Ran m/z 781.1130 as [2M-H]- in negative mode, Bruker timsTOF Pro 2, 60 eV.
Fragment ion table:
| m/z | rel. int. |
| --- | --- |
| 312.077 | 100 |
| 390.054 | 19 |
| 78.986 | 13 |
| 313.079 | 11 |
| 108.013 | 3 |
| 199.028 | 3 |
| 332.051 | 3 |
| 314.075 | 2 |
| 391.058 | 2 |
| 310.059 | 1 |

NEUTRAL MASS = 391.0605
PRECURSOR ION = C28H35Cl2N6O12S2-
FRAGMENTS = 78.986 CH3O2S-
FORMULA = C14H18ClN3O6S
RDBE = 7
GROUPS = carboxylic acid; amide; sulfonamide; pyridine; morpholine; aryl chloride
SMILES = CS(=O)(=O)N(CC(=O)O)CC1CN(C(=O)c2ccc(Cl)cn2)CCO1
